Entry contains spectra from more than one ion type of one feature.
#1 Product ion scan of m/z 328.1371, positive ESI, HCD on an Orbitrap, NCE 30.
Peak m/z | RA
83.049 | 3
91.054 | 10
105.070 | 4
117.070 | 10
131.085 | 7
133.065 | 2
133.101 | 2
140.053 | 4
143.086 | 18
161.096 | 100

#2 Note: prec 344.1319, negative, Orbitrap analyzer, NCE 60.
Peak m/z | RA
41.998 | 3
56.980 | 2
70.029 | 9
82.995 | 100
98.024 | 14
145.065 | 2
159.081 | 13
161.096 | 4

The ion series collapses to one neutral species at 345.1404 from 328.1371 as [M+H-H2O]+, 345.1392 from 344.1319 as [M-H]-.
1. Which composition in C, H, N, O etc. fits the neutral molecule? C19H23NO3S
2. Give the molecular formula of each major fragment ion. from the [M-H]- precursor, 161.096 C11H13O-, 159.081 C11H11O-, 98.024 C4H4NO2-, 82.995 C4H3S-, 70.029 C3H4NO-
3. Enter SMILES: CC(O)(CNC(=O)C1(c2ccccc2)CCOCC1)c1cccs1
